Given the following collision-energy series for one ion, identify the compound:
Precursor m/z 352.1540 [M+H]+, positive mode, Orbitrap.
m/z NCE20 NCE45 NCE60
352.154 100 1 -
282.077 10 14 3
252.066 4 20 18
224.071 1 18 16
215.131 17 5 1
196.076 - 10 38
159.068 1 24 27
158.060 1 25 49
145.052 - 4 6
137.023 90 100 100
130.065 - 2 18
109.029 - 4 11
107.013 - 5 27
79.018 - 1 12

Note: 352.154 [C21H22NO4+] is the top peak at low CE, replaced by 137.023 [C7H5O3+] once the energy is high.
{"formula": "C21H21NO4", "smiles": "CCCCCN1C(=O)C2(COc3cc4c(cc32)OCO4)c2ccccc21"}
